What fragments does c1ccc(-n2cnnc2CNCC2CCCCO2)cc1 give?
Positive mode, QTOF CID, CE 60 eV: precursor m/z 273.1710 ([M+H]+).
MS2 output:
m/z           интенсивность отнесение
77.040        55.4          C6H5+
79.056        16.9          C6H7+
80.050        3.5           C5H6N+
81.071        10.3          C6H9+
82.066        2.6           C5H8N+
84.082        3.7           C5H10N+
91.055        18.0
92.052        5.8
94.066        2.9           C6H8N+
95.073        3.1           C6H9N+
97.066        2.9           C6H9O+
104.051       18.9
110.097       3.9           C7H12N+
117.058       5.6
119.061       10.0
128.108       4.6           C7H14NO+
146.072       100.0         C8H8N3+
